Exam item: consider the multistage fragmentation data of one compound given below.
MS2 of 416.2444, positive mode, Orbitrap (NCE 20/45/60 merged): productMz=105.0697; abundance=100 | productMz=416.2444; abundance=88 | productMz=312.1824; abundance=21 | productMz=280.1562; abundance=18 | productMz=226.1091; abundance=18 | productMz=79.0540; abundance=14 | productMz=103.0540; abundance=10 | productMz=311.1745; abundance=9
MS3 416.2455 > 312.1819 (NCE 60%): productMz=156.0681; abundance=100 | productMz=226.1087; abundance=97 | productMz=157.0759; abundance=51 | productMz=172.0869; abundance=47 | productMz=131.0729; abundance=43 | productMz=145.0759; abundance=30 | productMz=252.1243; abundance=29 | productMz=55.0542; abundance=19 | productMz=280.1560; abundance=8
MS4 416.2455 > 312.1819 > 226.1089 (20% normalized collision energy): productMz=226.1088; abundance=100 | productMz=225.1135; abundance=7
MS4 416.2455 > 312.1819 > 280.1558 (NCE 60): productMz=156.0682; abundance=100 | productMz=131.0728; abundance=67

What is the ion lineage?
C25H30N5O+ -(C8H8)-> C17H22N5O+ -(C5H10O)-> C12H12N5+
C25H30N5O+ -(C8H8)-> C17H22N5O+ -(CH4O)-> C16H18N5+
Adduct: [M+H]+
Formula: C25H29N5O
Smiles: C1CN(c2nnc(-c3cn(C)c4ccccc34)n2CCc2ccccc2)CC1COC
